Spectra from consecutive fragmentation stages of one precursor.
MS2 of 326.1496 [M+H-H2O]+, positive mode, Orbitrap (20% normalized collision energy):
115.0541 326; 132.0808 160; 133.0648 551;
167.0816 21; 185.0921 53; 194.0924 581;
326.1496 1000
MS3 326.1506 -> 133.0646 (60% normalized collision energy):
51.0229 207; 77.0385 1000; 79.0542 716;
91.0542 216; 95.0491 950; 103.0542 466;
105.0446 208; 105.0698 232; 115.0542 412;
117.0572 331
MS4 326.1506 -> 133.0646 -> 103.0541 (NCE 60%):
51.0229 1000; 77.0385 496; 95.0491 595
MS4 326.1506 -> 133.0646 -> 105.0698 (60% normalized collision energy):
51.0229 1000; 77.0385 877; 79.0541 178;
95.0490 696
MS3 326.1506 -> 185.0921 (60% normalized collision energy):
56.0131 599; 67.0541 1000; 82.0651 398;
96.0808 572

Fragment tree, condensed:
C18H20N3O3+ -(C9H11N3O2)-> C9H9O+ -(CH2O)-> C8H7+
C18H20N3O3+ -(C9H11N3O2)-> C9H9O+ -(CO)-> C8H9+
Formula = C18H21N3O4
Smiles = O=C(CN1C(=O)NC2(CCCC2)C1=O)NC1c2ccccc2CC1O
